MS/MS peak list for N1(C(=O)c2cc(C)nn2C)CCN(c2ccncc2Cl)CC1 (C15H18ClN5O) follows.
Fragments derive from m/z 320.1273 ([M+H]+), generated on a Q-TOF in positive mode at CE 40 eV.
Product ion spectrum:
ProductMz,Abundance,ion
123.056,100,C6H7N2O+
192.114,71,C10H14N3O+
155.037,6,C7H8ClN2+
320.127,6,C15H19ClN5O+
70.065,4,C4H8N+
127.019,3,
148.087,2,C8H10N3+
Ion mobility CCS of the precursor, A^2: 179.9
